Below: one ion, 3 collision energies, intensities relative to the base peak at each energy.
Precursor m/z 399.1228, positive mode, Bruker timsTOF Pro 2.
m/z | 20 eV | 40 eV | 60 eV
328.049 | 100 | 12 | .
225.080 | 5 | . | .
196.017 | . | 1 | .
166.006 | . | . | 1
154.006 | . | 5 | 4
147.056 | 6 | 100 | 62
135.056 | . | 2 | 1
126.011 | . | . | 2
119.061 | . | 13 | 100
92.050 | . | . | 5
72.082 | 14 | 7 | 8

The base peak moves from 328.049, C16H11ClN3O3+, at the lowest energy to 119.061, C7H7N2+, at the highest.
Adduct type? [M+H]+
Major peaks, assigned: 328.049 C16H11ClN3O3+; 147.056 C8H7N2O+; 119.061 C7H7N2+; 72.082 C4H10N+
Predicted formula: C20H19ClN4O3
Suggested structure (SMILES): O=C(Cn1c(=O)[nH]c2ccccc21)Nc1ccc(Cl)cc1C(=O)N1CCCC1
